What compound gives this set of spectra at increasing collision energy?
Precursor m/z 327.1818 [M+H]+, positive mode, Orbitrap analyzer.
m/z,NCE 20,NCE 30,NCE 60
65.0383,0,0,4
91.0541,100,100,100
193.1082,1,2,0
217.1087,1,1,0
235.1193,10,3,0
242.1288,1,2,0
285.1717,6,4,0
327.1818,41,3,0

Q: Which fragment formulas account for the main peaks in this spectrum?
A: 91.0541 C7H7+
Q: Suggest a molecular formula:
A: C18H22N4O2
Q: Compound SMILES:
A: CC(=O)N1CCN(c2nc(C)cc(OCc3ccccc3)n2)CC1
